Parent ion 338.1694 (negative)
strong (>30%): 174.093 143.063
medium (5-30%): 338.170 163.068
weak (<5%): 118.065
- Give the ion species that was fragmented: [M-H]-
- Candidate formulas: C19H27ClFNO (+0.5 ppm), C10H23F2N9S (+0.5 ppm), C15H28F2NO3P (-2.4 ppm), C17H23F2N3O2 (+2.5 ppm), C12H26FN5O3S (+7.8 ppm); 31 CHNOPSFCl formulas within 10 ppm
- Write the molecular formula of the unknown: C17H23F2N3O2
- Peak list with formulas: 174.093 C11H12NO-, 163.068 C6H9F2N2O-, 143.063 C6H8FN2O-
- Rings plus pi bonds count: 7
- Present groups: amide, urea, benzene ring
- Annotated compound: N-[4-(1-{[cyclopropyl(2,2-difluoroethyl)carbamoyl]amino}ethyl)phenyl]propanamide
- SMILES: CCC(=O)Nc1ccc(C(C)NC(=O)N(CC(F)F)C2CC2)cc1
- MS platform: Bruker timsTOF Pro 2
- Collision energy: 20 eV
- CCS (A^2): 190.1
